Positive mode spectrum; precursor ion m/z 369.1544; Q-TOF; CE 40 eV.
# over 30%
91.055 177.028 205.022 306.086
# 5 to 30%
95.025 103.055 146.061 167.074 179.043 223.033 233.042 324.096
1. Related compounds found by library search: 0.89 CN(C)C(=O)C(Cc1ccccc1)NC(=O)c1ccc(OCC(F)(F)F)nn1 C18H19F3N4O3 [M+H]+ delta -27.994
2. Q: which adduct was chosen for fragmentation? [M+H]+
3. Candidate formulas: C12H22F6N4S (+0.5 ppm), C17H19F3N4O2 (+3.0 ppm), C13H22F2N4O6 (-9.8 ppm); 89 CHNOPSFCl formulas within 10 ppm
4. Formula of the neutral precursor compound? C17H19F3N4O2
5. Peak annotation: 324.096 C15H13F3N3O2+, 306.086 C15H11F3N3O+, 205.022 C7H4F3N2O2+, 177.028 C6H4F3N2O+, 146.061 C9H8NO+
6. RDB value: 9
7. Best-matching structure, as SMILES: CN(C)C(CNC(=O)c1ccc(OCC(F)(F)F)nn1)c1ccccc1
